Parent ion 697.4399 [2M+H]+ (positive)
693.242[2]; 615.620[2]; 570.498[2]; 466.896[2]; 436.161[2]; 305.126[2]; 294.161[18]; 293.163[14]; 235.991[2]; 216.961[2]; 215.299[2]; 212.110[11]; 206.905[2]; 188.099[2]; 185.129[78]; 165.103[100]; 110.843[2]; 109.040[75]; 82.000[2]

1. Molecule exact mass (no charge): 348.2161
2. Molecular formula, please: C18H28N4O3
3. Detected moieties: amide; piperidine; morpholine; pyrazole
4. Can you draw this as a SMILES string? CC(=O)N1CCOC2CCN(C(=O)c3cn(C(C)(C)C)nc3C)CC21
5. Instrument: Bruker timsTOF Pro 2
6. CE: 60 eV
7. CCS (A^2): 251.7
